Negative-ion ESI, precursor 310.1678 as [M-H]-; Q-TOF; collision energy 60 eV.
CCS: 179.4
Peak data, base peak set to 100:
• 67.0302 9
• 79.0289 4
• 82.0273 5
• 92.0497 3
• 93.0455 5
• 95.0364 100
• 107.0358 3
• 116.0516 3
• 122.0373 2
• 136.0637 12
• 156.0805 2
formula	C17H21N5O
smiles	O=C(N1CCC(c2nn[nH]n2)C1)C1(c2ccccc2)CCCC1
name	5-[1-(1-phenylcyclopentanecarbonyl)pyrrolidin-3-yl]-2H-1,2,3,4-tetrazole
